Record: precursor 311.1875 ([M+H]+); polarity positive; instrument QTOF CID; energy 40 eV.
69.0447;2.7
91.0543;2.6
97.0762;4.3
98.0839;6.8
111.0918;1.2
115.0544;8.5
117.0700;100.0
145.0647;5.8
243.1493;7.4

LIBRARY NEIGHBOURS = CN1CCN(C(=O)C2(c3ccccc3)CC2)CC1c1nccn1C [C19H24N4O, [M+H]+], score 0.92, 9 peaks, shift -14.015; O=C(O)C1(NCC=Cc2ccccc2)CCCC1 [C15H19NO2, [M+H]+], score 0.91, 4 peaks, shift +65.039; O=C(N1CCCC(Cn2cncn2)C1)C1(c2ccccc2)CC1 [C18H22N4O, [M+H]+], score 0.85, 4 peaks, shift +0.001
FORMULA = C18H22N4O
SMILES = CN1CCN(C(=O)C2(c3ccccc3)CC2)CC1c1ncc[nH]1
NAME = 2-(1H-imidazol-2-yl)-1-methyl-4-(1-phenylcyclopropanecarbonyl)piperazine
